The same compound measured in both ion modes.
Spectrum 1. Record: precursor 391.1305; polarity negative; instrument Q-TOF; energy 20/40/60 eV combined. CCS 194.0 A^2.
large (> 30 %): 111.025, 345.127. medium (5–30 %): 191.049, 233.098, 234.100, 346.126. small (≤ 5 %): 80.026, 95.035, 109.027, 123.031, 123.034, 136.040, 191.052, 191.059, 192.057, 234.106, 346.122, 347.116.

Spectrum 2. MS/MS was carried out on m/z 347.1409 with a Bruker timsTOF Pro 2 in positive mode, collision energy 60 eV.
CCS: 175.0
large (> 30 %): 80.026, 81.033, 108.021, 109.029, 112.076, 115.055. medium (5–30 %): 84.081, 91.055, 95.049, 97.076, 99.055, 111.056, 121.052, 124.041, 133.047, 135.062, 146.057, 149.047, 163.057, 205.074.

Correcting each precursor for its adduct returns 346.1323 from 391.1305 as [M+HCOO]-; 346.1336 from 347.1409 as [M+H]+.
Question: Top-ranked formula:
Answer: C18H19FN2O4
Question: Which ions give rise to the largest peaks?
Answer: from the [M+HCOO]- precursor, 345.127 C18H18FN2O4-, 136.040 C7H6NO2-, 111.025 C6H4FO-, 80.026 C5H4O-
Question: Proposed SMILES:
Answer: CN1CC(NC(=O)c2ccc(COc3ccc(F)cc3)o2)CCC1=O
